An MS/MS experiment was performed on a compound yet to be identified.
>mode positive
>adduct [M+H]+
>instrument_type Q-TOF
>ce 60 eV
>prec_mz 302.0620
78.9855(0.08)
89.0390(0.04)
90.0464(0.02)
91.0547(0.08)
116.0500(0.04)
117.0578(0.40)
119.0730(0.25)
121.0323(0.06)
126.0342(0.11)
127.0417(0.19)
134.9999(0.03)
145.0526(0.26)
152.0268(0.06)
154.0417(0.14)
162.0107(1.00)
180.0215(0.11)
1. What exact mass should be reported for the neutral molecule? 301.0539
2. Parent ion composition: C13H17ClNO3S+
3. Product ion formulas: 162.0107 C9H5ClN+, 154.0417 C8H9ClN+, 145.0526 C9H7NO+, 119.0730 C8H9N+, 117.0578 C8H7N+
4. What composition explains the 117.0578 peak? C8H7N+
5. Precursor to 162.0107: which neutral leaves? C4H12O3S
6. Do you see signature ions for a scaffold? 91.0547 = benzyl/tropylium
7. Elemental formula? C13H16ClNO3S
8. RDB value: 6
9. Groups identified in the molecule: amide; benzene ring; aryl chloride
10. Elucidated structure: CS(=O)(=O)CCCC(=O)N1CCc2c(Cl)cccc21
